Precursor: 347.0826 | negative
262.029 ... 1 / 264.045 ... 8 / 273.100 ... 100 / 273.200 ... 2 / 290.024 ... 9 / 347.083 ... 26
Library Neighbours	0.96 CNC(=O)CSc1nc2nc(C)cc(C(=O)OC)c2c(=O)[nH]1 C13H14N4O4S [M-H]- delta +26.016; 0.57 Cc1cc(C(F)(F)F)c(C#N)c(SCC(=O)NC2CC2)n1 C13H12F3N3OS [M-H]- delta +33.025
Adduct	[M-H]-
Candidate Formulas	C8H13F5N8S (-1.5 ppm), C15H16N4O4S (+1.9 ppm), C21H17O3P (-4.8 ppm), C19H18ClFO3 (-8.5 ppm); 106 CHNOPSFCl formulas within 10 ppm
Formula	C15H16N4O4S
Fragments	290.024 C12H8N3O4S-; 264.045 C11H10N3O3S-
Groups	ester, amide, methoxy, thioether, pyridine, pyrimidine
Smiles	C(Sc1nc2nc(C)cc(C(=O)OC)c2c(=O)[nH]1)C(=O)NCC=C
Instrument	Bruker timsTOF Pro 2
Collision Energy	20 eV
Ccs	180.4
